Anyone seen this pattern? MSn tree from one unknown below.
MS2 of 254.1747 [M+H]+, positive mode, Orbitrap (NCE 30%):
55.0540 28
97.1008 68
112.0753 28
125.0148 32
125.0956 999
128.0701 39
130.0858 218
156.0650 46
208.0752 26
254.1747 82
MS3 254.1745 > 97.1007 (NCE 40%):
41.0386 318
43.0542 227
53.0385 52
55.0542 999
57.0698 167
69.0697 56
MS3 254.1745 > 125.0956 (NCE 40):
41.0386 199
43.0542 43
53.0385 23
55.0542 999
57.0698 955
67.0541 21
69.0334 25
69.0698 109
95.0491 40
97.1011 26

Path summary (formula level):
C14H24NO3+ -(C7H11NO3)-> C7H13+
C14H24NO3+ -(C6H11NO2)-> C8H13O+
Formula	C14H23NO3
Smiles	CC1(C)C(C(=O)N2CCC(C(=O)O)CC2)C1(C)C
